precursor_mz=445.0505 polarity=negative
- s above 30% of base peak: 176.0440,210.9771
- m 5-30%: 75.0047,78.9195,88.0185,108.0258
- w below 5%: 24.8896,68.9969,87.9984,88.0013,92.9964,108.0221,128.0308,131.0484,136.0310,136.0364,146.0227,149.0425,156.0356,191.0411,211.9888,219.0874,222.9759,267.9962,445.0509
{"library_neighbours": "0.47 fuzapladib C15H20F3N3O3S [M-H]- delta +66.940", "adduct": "[M-H]-", "formula": "C17H18BrF3N4O2", "fragments": "222.9759 C10H8BrO-; 176.0440 C6H5F3N3-; 78.9195 Br-", "groups": "amide, alcohol, benzene ring, trifluoromethyl, aryl bromide", "smiles": "C(c1ccc(Br)cc1)C(CO)CNC(=O)c1nnn(C2CC2)c1C(F)(F)F", "instrument": "Bruker timsTOF Pro 2", "collision_energy": "40 eV", "ccs": "200.4"}
